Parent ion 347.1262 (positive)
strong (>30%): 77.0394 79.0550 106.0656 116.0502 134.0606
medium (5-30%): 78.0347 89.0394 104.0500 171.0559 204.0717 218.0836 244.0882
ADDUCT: [M+H]+
CANDIDATE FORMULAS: C23H19FS (-0.7 ppm), C17H27ClOS2 (-0.8 ppm), C17H19ClN4O2 (-2.1 ppm), C18H14N6O2 (+3.2 ppm); 86 CHNOPSFCl formulas within 10 ppm
FORMULA: C18H14N6O2
DIAGNOSTIC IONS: 77.0394 = phenyl
SMILES: C(c1cccc(C(N)=O)c1)n1nnc2c(cnn2-c2ccccc2)c1=O
INSTRUMENT: Bruker timsTOF Pro 2
COLLISION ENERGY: 60 eV
CCS: 190.6
